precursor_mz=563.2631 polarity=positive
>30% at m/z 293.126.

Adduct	[2M+Na]+
Formula	C16H18N2O2
Precursor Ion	C32H36N4NaO4+
Fragments	293.126 C16H18N2NaO2+
Instrument	Bruker timsTOF Pro 2
Collision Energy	40 eV
Ccs	244.6
